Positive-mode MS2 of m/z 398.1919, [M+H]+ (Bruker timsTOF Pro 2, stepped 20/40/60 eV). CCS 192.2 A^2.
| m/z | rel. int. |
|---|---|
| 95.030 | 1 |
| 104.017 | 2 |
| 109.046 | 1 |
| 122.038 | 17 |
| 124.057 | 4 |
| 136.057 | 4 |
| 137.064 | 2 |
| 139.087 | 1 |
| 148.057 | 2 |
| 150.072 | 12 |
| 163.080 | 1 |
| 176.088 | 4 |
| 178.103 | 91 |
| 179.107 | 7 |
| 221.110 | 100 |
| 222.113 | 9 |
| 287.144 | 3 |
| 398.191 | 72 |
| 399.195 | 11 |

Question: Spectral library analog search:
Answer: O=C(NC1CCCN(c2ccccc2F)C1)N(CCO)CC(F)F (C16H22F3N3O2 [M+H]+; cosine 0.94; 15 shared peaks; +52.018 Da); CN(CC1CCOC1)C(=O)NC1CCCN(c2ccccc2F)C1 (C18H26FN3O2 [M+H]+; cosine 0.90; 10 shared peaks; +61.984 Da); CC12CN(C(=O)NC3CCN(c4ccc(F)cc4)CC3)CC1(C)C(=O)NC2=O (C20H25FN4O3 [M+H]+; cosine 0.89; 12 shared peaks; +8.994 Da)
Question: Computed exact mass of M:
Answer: 397.1835
Question: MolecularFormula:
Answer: C19H28FN3O3S
Question: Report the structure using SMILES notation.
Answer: CC1(C)CCN(C(=O)NC2CCCN(c3ccccc3F)C2)CCS1(=O)=O
